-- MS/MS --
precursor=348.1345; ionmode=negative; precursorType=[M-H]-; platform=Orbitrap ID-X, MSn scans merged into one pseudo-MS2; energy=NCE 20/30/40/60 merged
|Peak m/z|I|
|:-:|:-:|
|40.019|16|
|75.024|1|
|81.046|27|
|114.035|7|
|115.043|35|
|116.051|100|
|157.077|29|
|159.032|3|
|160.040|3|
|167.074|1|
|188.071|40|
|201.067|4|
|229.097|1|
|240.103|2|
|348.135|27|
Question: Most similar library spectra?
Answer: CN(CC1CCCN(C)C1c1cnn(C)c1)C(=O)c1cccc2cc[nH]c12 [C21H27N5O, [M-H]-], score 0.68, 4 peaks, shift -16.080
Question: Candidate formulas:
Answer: C10H25FN3O7P (+1.0 ppm), C20H19N3O3 (-2.5 ppm), C13H24N3O6P (+4.3 ppm); 32 CHNOPSFCl formulas within 5 ppm
Question: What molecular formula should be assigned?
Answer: C20H19N3O3
Question: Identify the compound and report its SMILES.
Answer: CCOC(=O)c1cccc(NC(=O)c2cc(C)nn2-c2ccccc2)c1
Question: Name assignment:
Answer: ETHYL 3-(3-METHYL-1-PHENYL-1H-PYRAZOLE-5-AMIDO)BENZOATE
